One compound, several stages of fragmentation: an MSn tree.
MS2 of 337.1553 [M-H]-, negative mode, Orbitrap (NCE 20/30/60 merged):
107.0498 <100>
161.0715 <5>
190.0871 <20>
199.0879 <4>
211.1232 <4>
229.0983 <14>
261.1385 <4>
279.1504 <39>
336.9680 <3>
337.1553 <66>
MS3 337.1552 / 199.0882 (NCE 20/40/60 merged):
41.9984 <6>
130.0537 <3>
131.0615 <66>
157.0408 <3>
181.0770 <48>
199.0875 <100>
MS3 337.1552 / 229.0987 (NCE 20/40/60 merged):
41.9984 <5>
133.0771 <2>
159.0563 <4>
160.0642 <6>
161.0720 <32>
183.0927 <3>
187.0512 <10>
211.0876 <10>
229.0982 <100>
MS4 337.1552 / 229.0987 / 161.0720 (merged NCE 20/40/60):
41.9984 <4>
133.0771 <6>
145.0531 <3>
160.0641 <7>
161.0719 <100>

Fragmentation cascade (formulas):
C20H21N2O3-, minus C8H10O2 gives C12H11N2O-
C20H21N2O3-, minus C7H8O gives C13H13N2O2-, minus C4H4O gives C9H9N2O-
Chemical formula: C20H22N2O3. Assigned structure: Cc1cccc(OCC(=O)Nc2cccc(NC(=O)C3CC3)c2C)c1.
